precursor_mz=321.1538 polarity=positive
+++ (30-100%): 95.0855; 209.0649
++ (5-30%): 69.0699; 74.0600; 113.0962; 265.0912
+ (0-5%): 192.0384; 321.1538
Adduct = [M+H]+
Formula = C13H19F3N4O2
Rdbe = 5
Smiles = CC1(C)CC(NC(=O)Nc2cnn(CC(F)(F)F)c2)CCO1
Instrument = Orbitrap ID-X
Collision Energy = NCE 20%
